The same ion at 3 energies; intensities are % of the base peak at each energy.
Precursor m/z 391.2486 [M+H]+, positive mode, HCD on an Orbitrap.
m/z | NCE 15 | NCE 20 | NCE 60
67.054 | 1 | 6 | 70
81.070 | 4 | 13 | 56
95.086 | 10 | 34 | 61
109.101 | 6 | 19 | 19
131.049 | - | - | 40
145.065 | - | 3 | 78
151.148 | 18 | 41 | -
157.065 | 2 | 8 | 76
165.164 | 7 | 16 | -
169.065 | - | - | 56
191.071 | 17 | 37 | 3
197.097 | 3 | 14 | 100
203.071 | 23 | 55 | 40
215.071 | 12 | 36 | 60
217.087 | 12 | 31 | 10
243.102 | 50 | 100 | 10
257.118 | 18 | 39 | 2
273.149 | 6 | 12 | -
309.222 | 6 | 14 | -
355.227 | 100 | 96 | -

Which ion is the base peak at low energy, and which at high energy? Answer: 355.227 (C23H31O3+) and 197.097 (C14H13O+), respectively.
{"fragments": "355.227 C23H31O3+, 309.222 C22H29O+, 273.149 C17H21O3+, 257.118 C16H17O3+, 243.102 C15H15O3+, 217.087 C13H13O3+, 215.071 C13H11O3+, 203.071 C12H11O3+", "formula": "C23H34O5", "class": "Benzenoids > Benzene and substituted derivatives > Phenoxyacetic acid derivatives", "smiles": "CCCCCC(O)CCC1C(O)CC2Cc3c(cccc3OCC(=O)O)CC21", "name": "Treprostinil"}
